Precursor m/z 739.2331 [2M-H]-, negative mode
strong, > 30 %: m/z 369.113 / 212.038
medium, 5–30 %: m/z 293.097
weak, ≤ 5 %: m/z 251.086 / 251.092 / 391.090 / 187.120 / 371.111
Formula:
C16H22N2O6S
Precursor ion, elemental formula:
C32H43N4O12S2-
Fragment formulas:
293.097 C14H17N2O3S-, 251.086 C12H15N2O2S-, 212.038 C9H10NO3S-
Sum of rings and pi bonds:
7
Q: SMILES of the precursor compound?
COCC1(C(=O)O)CCCN1S(=O)(=O)c1ccc(C)c(NC(C)=O)c1
Assigned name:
1-(3-acetamido-4-methylbenzenesulfonyl)-2-(methoxymethyl)pyrrolidine-2-carboxylic acid
MS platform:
Bruker timsTOF Pro 2
Collision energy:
40 eV
CCS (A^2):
253.2
